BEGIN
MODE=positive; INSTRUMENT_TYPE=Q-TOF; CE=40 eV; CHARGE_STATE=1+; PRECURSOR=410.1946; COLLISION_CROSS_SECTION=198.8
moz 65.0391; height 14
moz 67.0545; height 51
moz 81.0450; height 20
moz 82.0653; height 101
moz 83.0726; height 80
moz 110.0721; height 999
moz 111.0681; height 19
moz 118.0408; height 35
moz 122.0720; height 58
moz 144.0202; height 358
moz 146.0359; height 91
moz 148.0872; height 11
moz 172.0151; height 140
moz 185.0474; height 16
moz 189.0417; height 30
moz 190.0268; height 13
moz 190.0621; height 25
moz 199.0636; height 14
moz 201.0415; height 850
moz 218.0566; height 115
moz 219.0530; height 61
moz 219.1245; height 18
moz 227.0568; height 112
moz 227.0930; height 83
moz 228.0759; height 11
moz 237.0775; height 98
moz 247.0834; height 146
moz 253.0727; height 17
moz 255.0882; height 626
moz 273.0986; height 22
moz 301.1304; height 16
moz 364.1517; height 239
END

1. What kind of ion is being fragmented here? [M+H]+
2. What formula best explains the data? C20H23N7O3
3. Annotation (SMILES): C1CC(N(C)c2cccnn2)CCN1C(=O)c1ccnc2c(C(=O)OCC)cnn12
4. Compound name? ethyl 7-{4-[methyl(pyridazin-3-yl)amino]piperidine-1-carbonyl}pyrazolo[1,5-a]pyrimidine-3-carboxylate
